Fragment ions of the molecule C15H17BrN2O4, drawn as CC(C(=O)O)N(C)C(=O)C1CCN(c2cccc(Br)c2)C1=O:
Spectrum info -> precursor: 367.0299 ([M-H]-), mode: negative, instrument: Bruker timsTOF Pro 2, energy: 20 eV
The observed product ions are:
{102.056 / 100; 237.988 / 21; 323.040 / 18; 349.020 / 10; 367.029 / 22}
CCS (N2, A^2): 193.8
